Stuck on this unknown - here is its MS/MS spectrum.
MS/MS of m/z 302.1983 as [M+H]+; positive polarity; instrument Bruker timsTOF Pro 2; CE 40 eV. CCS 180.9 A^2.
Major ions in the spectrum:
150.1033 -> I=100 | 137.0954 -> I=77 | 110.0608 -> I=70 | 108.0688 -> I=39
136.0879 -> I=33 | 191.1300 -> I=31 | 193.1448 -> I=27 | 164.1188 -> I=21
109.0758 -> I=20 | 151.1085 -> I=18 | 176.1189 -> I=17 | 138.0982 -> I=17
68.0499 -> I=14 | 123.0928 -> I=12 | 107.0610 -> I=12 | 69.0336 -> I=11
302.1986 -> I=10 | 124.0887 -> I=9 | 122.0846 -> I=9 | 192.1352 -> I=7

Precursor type [M+H]+; M(neutral) = 302.1983 - 1.0073 = 301.1910 Da.
Q: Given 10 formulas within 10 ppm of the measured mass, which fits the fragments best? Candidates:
C13H24FN5O2 -1.3 ppm, 83%
C16H23N5O +2.5 ppm, 92%
C14H28N3O2P -3.0 ppm, 84%
C15H28ClN3O -3.5 ppm, 48%
C13H27N5OS -8.7 ppm, 83%
Fragment-based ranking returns C16H23N5O; error = +2.5 ppm, RDBE = 8.
Top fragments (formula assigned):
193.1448 C10H17N4+, loss of C6H7NO
191.1300 C10H15N4+, loss of C6H9NO
176.1189 C10H14N3+, loss of C6H10N2O
164.1188 C9H14N3+, loss of C7H10N2O
150.1033 C8H12N3+, loss of C8H12N2O
136.0879 C7H10N3+, loss of C9H14N2O
110.0608 C6H8NO+, loss of C10H16N4
109.0758 C6H9N2+, loss of C10H15N3O
108.0688 C6H8N2+, loss of C10H16N3O
Structural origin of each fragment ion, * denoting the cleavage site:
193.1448 *N1CCN(c2cc(C)nc(C)n2)CC1
191.1300 *N1CCN(c2cc(C)nc(C)n2)CC1
176.1189 *CCN(CC*)c1cc(C)nc(C)n1
110.0608 *Cc1c(C)noc1C
Name: 4-{4-[(3,5-dimethyl-1,2-oxazol-4-yl)methyl]piperazin-1-yl}-2,6-dimethylpyrimidine; Formula: C16H23N5O; SMILES: Cc1cc(N2CCN(Cc3c(C)noc3C)CC2)nc(C)n1
